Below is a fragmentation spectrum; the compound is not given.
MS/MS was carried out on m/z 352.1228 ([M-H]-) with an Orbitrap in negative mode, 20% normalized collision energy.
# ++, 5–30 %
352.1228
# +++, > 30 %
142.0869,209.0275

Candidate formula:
C17H23NO5S
Annotated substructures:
carboxylic acid; amide; sulfone; benzene ring
Report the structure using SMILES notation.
N(C(=O)Cc1ccc(S(=O)(=O)CC)cc1)C1(C(=O)O)CCCCC1
